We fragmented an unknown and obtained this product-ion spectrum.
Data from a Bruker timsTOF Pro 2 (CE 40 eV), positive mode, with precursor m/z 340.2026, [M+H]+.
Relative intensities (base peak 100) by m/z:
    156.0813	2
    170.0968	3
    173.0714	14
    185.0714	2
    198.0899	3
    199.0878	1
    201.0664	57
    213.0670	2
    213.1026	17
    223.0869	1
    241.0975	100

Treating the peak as [M+H]+ leaves a neutral of 340.2026 - 1.0073 = 339.1953 Da.
At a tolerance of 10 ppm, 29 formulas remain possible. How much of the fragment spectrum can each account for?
C12H27ClFN7O +1.1 ppm, 88%
C11H27FN7O2P +1.6 ppm, 97%
C20H25N3O2 +1.9 ppm, 97%
C10H23F2N9O2 +3.1 ppm, 90%
Candidate C20H25N3O2 preferred (+1.9 ppm, RDBE 10); candidates such as C11H27FN7O2P achieve the same coverage only with more heteroatom kinds.
With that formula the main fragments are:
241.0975 C14H13N2O2+, loss of C6H13N
213.1026 C13H13N2O+, loss of C7H13NO
201.0664 C11H9N2O2+, loss of C9H17N
173.0714 C10H9N2O+, loss of C10H17NO
Interpreted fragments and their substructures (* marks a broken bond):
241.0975 *C(=O)CCc1nc2ccccc2c(=O)n1C1CC1
213.1026 *CCc1nc2ccccc2c(=O)n1C1CC1
201.0664 *C(=O)CCc1nc2ccccc2c(=O)n1*
173.0714 *CCc1nc2ccccc2c(=O)n1*
Compound: CCC1(CNC(=O)CCc2nc3ccccc3c(=O)n2C2CC2)CC1; Formula: C20H25N3O2
